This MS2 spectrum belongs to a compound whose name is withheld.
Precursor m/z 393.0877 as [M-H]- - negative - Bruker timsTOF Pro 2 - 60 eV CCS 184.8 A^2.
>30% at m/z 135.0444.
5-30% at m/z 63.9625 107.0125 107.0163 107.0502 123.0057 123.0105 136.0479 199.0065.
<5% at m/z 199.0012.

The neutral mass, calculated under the [M-H]- assumption, is 393.0877 + 1.0073 = 394.0950 Da.
At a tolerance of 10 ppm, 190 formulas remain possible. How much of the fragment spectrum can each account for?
C16H18N4O6S +0.7 ppm, 100%
C14H20F2N4O3S2 +1.2 ppm, 100%
C13H19FN4O7S -2.2 ppm, 100%
Tied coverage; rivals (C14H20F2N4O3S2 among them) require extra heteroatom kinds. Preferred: C16H18N4O6S, +0.7 ppm, RDBE 10.
The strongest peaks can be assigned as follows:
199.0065 C8H7O4S-, loss of C8H10N4O2
135.0444 C8H7O2-, loss of C8H10N4O4S
107.0502 C7H7O-, loss of C9H10N4O5S
107.0125 C6H3O2-, loss of C10H14N4O4S
63.9625 O2S-, loss of C16H17N4O4
Observed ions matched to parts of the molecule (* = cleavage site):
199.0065 *c1cc(S(*)(=O)=O)cc2c1OCCO2
135.0444 *c1cc(*)c2c(c1)OCCO2
Conclusion: 7-{[2-(4-methyl-4H-1,2,4-triazol-3-yl)pyrrolidin-1-yl]sulfonyl}-2,3-dihydro-1,4-benzodioxine-5-carboxylic acid, C16H18N4O6S, C1COc2c(cc(S(=O)(=O)N3CCCC3c3nncn3C)cc2C(=O)O)O1.
